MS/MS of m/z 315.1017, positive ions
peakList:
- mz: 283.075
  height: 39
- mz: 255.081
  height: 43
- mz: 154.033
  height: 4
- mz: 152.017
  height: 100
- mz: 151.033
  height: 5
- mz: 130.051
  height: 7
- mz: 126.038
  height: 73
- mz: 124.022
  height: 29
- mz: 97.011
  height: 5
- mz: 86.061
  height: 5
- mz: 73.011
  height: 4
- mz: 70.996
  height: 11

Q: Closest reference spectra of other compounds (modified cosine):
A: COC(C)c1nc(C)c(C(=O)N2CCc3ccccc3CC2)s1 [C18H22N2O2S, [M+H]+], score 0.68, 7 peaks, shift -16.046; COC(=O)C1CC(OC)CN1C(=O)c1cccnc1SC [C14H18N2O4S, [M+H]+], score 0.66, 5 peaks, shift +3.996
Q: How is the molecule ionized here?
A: [M+H]+
Q: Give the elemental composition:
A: C13H18N2O5S
Q: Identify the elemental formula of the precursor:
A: C13H19N2O5S+
Q: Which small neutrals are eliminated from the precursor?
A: CH4O (methanol) to 283.075
Q: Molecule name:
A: 4-[2-(1-methoxyethyl)-4-methyl-1,3-thiazole-5-carbonyl]morpholine-2-carboxylic acid
Q: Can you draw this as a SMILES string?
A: COC(C)c1nc(C)c(C(=O)N2CCOC(C(=O)O)C2)s1
Q: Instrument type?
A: Bruker timsTOF Pro 2
Q: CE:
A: 40 eV
Q: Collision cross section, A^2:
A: 170.0
